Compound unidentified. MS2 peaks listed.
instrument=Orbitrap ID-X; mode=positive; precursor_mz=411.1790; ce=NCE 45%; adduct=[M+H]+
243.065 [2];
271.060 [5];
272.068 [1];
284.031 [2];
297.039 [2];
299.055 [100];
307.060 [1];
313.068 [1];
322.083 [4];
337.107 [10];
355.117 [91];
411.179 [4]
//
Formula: C24H26O6
Smiles: COc1c(O)cc2oc3cc4c(c(O)c3c(=O)c2c1CC=C(C)C)CCC(C)(C)O4
Name: 3-isomangostin
